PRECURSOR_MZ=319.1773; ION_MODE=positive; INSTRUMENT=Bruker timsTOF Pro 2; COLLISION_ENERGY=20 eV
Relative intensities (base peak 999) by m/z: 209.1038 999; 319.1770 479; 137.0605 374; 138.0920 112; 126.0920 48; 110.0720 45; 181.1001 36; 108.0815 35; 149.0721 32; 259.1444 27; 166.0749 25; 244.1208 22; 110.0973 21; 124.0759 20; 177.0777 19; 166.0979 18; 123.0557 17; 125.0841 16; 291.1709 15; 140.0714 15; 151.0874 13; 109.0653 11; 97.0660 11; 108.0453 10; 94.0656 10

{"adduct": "[M+H]+", "formula": "C16H22N4O3", "smiles": "COC1CN(C(=O)c2occc2C(C)C)CC1c1cn(C)nn1"}
